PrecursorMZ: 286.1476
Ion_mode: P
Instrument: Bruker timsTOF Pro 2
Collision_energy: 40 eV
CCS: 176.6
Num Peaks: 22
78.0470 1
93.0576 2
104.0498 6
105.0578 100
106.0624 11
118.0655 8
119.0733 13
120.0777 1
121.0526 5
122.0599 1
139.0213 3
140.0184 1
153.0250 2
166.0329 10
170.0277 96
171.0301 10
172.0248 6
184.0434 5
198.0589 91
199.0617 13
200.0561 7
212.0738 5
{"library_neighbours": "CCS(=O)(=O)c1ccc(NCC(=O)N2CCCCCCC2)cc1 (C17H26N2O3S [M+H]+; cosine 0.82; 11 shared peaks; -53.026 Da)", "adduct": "[M+H]+", "neutral_mass": "285.1399", "formula": "C14H23NO3S", "smiles": "CCS(=O)(=O)c1ccc(NCC(O)C(C)(C)C)cc1"}
